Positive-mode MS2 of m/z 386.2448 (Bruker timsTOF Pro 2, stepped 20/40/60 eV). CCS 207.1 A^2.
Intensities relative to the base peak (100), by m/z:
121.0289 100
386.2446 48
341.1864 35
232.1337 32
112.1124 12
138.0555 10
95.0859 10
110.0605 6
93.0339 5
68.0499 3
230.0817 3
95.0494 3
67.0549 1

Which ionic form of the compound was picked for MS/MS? [M+H]+. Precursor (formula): C22H32N3O3+. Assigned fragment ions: 341.1864 C20H25N2O3+; 232.1337 C14H18NO2+; 138.0555 C7H8NO2+; 121.0289 C7H5O2+; 112.1124 C7H14N+. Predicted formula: C22H31N3O3. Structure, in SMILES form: Cc1noc(C)c1COc1ccc(C(=O)NCC2(N(C)C)CCCCC2)cc1.
